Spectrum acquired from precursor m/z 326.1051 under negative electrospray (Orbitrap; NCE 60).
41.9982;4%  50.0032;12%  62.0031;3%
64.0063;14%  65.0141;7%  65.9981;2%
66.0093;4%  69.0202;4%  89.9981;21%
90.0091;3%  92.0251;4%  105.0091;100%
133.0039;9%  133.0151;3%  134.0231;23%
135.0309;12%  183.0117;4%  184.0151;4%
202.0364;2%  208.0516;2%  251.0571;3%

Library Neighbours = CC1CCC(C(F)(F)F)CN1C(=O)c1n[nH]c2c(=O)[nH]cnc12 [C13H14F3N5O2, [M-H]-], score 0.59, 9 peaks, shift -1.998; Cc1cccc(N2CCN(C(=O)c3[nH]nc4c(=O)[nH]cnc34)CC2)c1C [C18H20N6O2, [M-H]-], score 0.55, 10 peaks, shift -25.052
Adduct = [M-H]-
Neutral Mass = 327.1132
Formula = C16H14FN5O2
Smiles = O=C(c1[nH]nc2nc[nH]c(=O)c12)N(Cc1ccccc1F)C1CC1
